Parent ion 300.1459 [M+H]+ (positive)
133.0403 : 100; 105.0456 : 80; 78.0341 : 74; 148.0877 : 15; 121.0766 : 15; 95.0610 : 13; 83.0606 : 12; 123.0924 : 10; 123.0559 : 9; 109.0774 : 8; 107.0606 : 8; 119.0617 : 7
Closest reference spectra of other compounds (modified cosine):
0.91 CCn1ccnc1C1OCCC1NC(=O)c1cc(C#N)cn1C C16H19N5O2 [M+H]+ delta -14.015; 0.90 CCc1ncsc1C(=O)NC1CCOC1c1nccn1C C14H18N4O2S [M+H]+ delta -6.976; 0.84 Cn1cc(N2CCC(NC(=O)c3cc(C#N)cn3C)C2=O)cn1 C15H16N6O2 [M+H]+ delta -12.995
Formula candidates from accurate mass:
C15H17N5O2 (+1.3 ppm), C9H19F2N5O4 (-6.3 ppm), C11H23ClFN3O3 (-8.6 ppm); 25 CHNOPSFCl formulas within 10 ppm
Deduce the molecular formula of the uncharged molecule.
C15H17N5O2
Annotate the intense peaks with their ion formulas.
133.0403 C7H5N2O+; 105.0456 C6H5N2+; 78.0341 C5H4N+
Annotated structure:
Cn1cc(C#N)cc1C(=O)NC1CCOC1c1nccn1C
Instrument:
Bruker timsTOF Pro 2
Collision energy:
60 eV
Collision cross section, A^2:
175.0
